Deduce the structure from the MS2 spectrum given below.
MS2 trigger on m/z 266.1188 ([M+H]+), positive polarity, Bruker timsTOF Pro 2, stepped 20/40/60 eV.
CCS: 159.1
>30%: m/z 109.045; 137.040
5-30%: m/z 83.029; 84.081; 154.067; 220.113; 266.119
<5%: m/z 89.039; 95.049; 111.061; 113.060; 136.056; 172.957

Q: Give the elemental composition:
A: C14H16FNO3
Q: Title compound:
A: 2-cyclopropyl-2-[(4-fluoro-3-methylphenyl)formamido]propanoic acid
Q: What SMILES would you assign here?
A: Cc1cc(C(=O)NC(C)(C(=O)O)C2CC2)ccc1F
